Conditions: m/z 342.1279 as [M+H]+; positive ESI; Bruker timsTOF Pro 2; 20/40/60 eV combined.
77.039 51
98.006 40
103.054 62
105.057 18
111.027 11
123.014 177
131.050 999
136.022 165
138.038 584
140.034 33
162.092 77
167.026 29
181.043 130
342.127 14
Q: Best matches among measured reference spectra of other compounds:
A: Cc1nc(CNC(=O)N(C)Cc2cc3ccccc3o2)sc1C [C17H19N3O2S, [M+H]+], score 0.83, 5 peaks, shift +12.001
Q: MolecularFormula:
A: C18H19N3O2S
Q: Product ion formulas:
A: 138.038 C7H8NS+, 131.050 C9H7O+, 123.014 C6H5NS+
Q: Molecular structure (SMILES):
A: C(=O)(NC(c1nccs1)C1CC1)N(C)Cc1cc2ccccc2o1
